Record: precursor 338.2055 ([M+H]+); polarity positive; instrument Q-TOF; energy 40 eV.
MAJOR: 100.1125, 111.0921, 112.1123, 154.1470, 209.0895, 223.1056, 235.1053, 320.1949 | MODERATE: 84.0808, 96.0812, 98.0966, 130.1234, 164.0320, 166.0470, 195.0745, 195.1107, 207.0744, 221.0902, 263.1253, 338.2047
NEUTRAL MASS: 337.1977
PRECURSOR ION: C15H27F3N3O2+
FRAGMENTS: 320.1949 C15H25F3N3O+; 235.1053 C10H14F3N2O+; 223.1056 C9H14F3N2O+; 209.0895 C8H12F3N2O+; 154.1470 C9H18N2+; 112.1123 C7H14N+; 111.0921 C6H11N2+; 100.1125 C6H14N+
NEUTRAL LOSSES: H2O (water) to 320.1949
FORMULA: C15H26F3N3O2
RDBE: 3
GROUPS: lactam; alcohol; tertiary amine; trifluoromethyl
SMILES: CC(C)(O)CN1CCCN(C2CCN(CC(F)(F)F)C2=O)CC1
NAME: 3-[4-(2-hydroxy-2-methylpropyl)-1,4-diazepan-1-yl]-1-(2,2,2-trifluoroethyl)pyrrolidin-2-one
